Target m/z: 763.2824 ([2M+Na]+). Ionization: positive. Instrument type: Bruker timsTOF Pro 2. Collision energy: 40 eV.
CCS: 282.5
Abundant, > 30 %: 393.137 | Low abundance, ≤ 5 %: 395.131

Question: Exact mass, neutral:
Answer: 370.1463
Question: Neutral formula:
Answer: C19H22N4O2S
Question: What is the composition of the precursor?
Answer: C38H44N8NaO4S2+
